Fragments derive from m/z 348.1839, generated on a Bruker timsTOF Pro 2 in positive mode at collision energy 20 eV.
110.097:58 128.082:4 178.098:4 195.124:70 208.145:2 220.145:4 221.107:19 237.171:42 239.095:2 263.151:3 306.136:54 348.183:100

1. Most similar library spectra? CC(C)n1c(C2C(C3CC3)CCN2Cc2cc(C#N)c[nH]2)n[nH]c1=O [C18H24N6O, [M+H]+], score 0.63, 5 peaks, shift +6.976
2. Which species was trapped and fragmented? [M+H]+
3. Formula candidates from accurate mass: C16H29NO5S (-0.1 ppm), C9H24ClF2N9O (+1.7 ppm), C17H22FN5O2 (+2.5 ppm), C12H25N7O3S (+7.7 ppm); 39 CHNOPSFCl formulas within 10 ppm
4. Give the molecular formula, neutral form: C17H22FN5O2
5. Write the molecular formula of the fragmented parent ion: C17H23FN5O2+
6. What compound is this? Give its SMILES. CC(C)n1c(C2C(C3CC3)CCN2C(=O)c2cc(F)c[nH]2)n[nH]c1=O
